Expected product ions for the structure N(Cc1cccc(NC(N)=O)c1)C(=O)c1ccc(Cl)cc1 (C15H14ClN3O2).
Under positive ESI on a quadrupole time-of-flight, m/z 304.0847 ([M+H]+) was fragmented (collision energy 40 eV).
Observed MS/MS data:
m/z:132.045 intensity:999, m/z:149.071 intensity:114, m/z:138.995 intensity:80, m/z:104.050 intensity:53, m/z:106.065 intensity:46, m/z:77.039 intensity:34, m/z:111.000 intensity:25
